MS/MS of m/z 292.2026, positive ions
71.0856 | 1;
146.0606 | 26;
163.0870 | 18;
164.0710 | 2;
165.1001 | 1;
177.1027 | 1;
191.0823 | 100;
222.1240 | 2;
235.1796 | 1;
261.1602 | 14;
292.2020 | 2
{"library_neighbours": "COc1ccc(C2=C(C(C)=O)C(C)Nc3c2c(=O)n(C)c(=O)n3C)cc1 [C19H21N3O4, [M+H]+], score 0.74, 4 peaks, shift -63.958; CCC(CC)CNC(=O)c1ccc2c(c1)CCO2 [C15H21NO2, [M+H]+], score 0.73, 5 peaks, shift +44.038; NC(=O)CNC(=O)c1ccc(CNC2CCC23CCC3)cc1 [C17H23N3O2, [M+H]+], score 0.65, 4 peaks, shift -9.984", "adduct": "[M+H]+", "neutral_mass": "291.1947", "candidate_formulas": "C13H26FN3O3 (-1.7 ppm), C16H25N3O2 (+2.2 ppm), C14H30NO3P (-3.5 ppm), C15H30ClNO2 (-4.1 ppm); 8 CHNOPSFCl formulas within 10 ppm", "formula": "C16H25N3O2", "smiles": "CCC(C)(C)NC(=O)CNc1cccc(C)c1C(=O)NC", "name": "N,2-dimethyl-6-({[(2-methylbutan-2-yl)carbamoyl]methyl}amino)benzamide", "instrument": "Bruker timsTOF Pro 2", "collision_energy": "20 eV", "ccs": "173.0"}
